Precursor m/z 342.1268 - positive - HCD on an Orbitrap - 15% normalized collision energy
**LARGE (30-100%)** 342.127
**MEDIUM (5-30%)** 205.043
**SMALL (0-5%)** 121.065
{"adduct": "[M+H]+", "neutral_mass": "341.1198", "formula": "C18H19N3O2S", "precursor_ion": "C18H20N3O2S+", "fragments": "205.043 C10H9N2OS+; 121.065 C8H9O+", "smiles": "COc1ccc(CNC(=O)c2sc3nc(C)cc(C)c3c2N)cc1"}
